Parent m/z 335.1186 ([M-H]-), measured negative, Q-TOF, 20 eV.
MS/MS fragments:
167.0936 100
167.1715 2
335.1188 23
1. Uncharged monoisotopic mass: 336.1256
2. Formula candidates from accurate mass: C16H26Cl2O3 (-0.1 ppm), C15H20N4O3S (+0.8 ppm), C15H20F4N2S (-7.3 ppm), C12H22Cl2N6O (+7.9 ppm); 65 CHNOPSFCl formulas within 10 ppm
3. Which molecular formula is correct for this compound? C15H20N4O3S
4. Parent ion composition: C15H19N4O3S-
5. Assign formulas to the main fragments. 167.0936 C7H11N4O-
6. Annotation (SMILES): COC1CN(S(=O)(=O)Cc2ccc(C)cc2)CC1c1c[nH]nn1
